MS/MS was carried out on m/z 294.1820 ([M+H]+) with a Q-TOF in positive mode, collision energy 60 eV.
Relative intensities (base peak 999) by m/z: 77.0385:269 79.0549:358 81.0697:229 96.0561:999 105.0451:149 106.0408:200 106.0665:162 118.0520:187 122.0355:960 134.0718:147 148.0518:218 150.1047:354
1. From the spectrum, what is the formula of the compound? C15H23N3O3
2. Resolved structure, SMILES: CC1CC(C)C(C(=O)Nc2cc(C3CCCOC3)[nH]n2)O1
